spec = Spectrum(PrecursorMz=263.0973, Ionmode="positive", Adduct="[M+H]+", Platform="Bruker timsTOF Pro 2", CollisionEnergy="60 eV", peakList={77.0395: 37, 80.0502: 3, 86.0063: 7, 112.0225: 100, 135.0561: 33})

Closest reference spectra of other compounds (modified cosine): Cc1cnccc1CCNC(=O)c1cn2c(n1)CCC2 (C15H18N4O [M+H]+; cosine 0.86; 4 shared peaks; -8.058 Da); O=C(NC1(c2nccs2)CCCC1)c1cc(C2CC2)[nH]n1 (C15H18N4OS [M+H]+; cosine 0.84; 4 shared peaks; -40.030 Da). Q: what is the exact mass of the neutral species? 262.0888. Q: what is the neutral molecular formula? C12H14N4OS. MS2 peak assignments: 135.0561 C7H7N2O+; 112.0225 C5H6NS+; 86.0063 C3H4NS+. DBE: 8. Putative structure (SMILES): CC(NC(=O)c1cc(C2CC2)[nH]n1)c1nccs1. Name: 5-cyclopropyl-N-[(1S)-1-(1,3-thiazol-2-yl)ethyl]-1H-pyrazole-3-carboxamide.
